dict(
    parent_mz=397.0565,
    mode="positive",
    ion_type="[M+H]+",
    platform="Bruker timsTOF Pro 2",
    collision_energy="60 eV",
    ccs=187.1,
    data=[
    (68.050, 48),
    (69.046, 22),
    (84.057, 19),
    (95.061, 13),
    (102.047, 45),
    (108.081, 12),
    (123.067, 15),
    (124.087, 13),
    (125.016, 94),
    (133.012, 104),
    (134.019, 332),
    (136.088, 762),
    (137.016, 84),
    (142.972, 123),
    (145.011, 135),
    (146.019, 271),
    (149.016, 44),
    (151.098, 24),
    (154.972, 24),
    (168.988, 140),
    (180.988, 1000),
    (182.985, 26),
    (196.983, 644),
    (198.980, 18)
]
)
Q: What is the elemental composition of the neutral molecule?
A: C16H17ClN4O2S2
Q: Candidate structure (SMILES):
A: Cc1nc2n(n1)CCCC2NS(=O)(=O)c1c(C)sc2ccc(Cl)cc12
